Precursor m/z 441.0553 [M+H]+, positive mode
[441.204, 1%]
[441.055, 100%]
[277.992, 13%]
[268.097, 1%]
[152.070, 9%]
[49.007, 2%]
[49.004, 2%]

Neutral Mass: 440.0484
Formula: C20H17BrN4O3
Smiles: c1cccc(-c2nc3cnc(Br)cn3c2Nc2ccc(OC)c(OC)c2)c1O
Instrument: Orbitrap ID-X
Collision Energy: 20% (normalized)
